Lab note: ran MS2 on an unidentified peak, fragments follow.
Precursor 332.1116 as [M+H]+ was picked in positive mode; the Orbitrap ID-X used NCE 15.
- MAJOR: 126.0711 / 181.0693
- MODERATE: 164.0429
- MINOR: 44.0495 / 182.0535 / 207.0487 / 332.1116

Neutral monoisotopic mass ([M+H]+): 332.1116 - 1.0073 = 331.1043 Da
There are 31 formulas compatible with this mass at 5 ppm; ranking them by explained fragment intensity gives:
C16H12F3N5 -0.5 ppm, 100%
C8H16F3N7O2S +1.5 ppm, 100%
C11H18FN7S2 -1.8 ppm, 100%
C15H16F3NO4 +3.6 ppm, 100%
C13H13F4N5O -3.9 ppm, 100%
C13H13F4N5O or C16H12F3N5? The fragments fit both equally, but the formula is C13H13F4N5O (-3.9 ppm, RDBE 8).
Sub-formulas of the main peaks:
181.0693 C5H8F3N4+, loss of C8H6FNO
164.0429 C5H5F3N3+, loss of C8H9FN2O
126.0711 C7H9FN+, loss of C6H5F3N4O
44.0495 C2H6N+, loss of C11H8F4N4O
Putative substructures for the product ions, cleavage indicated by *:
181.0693 *NC(C)c1nc(C(F)(F)F)n[nH]1
164.0429 *C(C)c1nc(C(F)(F)F)n[nH]1
126.0711 *Nc1cccc(C)c1F
Identified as Cc1cccc(NC(=O)NC(C)c2nc(C(F)(F)F)n[nH]2)c1F (molecular formula C13H13F4N5O).
